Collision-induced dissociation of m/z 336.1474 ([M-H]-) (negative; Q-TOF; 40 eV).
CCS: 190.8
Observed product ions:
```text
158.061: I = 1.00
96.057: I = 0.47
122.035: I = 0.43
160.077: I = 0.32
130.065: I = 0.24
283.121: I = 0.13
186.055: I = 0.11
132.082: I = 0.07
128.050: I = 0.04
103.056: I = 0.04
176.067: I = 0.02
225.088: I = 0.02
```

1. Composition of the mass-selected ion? C18H18N5O2-
2. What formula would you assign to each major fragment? 283.121 C15H15N4O2-; 186.055 C11H8NO2-; 160.077 C10H10NO-; 158.061 C10H8NO-; 132.082 C9H10N-; 130.065 C9H8N-; 122.035 C5H4N3O-; 96.057 C4H6N3-
3. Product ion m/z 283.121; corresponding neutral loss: C3H3N
4. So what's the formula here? C18H19N5O2
5. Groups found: amide, lactam, nitrile, benzene ring, pyrazole
6. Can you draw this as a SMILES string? c12ccccc1C(C(=O)Nc1cc(C)n(CCC#N)n1)CC(=O)N2C
7. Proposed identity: N-[1-(2-cyanoethyl)-5-methyl-1H-pyrazol-3-yl]-1-methyl-2-oxo-1,2,3,4-tetrahydroquinoline-4-carboxamide
